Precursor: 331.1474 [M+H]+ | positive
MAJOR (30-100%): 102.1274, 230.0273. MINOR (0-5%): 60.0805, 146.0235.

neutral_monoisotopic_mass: 330.1402
Formula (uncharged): C18H22N2O2S
Give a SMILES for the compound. CCCN(CCC)C(=O)c1ccccc1NC(=O)c1cccs1
Instrument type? Orbitrap ID-X
Collision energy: NCE 20
